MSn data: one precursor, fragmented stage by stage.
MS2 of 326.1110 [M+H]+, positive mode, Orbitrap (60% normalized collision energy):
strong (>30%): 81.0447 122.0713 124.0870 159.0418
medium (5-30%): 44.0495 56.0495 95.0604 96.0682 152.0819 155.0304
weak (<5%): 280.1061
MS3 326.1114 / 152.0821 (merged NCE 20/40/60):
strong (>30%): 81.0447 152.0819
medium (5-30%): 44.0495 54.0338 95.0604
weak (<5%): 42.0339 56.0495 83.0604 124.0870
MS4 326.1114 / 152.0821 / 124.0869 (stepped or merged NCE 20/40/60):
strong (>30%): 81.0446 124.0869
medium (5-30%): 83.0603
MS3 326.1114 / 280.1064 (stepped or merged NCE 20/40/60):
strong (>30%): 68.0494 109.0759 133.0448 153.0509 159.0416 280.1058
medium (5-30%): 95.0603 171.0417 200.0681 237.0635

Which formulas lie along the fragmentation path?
C15H15F3N3O2+, minus C8H5F3O gives C7H10N3O+, minus CO gives C6H10N3+
C15H15F3N3O2+, minus CH2O2 gives C14H13F3N3+
Which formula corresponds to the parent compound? C15H14F3N3O2
What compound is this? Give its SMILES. O=C(C(O)c1cccc(C(F)(F)F)c1)N1CCn2ccnc2C1
